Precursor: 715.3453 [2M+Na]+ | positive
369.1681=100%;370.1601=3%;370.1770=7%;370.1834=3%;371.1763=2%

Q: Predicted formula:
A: C21H22N4O
Q: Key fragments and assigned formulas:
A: 369.1681 C21H22N4NaO+
Q: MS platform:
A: Bruker timsTOF Pro 2
Q: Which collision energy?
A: 20/40/60 eV combined
